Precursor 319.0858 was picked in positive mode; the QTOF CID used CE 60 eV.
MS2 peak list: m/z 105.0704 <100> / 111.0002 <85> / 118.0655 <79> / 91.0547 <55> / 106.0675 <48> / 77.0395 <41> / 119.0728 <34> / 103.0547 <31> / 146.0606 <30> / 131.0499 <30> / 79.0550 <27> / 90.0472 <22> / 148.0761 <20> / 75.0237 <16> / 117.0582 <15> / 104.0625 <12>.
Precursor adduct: [M+H]+. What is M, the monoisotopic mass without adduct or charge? 318.0771. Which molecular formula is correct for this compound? C16H15ClN2O3. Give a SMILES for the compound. NC(=O)Cc1ccc(NC(=O)COc2ccc(Cl)cc2)cc1.
